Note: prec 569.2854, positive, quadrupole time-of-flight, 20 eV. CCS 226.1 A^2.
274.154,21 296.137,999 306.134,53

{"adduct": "[2M+Na]+", "formula": "C15H19N3O2", "precursor_ion": "C30H38N6NaO4+", "smiles": "c1(CC(=O)N2CCCOC(C)C2)cnn2ccccc12"}
